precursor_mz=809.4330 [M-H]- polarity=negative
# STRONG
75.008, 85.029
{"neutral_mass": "810.4402", "formula": "C42H66O15", "fragments": "85.029 C4H5O2-; 75.008 C2H3O3-", "smiles": "C12CC(C)(CO)CCC1(C(=O)OC1OC(CO)C(O)C(O)C1O)CCC1(C)C2=CCC2C3(C)CCC(OC4OC(C(=O)O)C(O)C(O)C4O)C(C)(C)C3CCC21C", "reported_from": "Tetraena decumbens", "instrument": "Orbitrap ID-X", "collision_energy": "NCE 60%"}
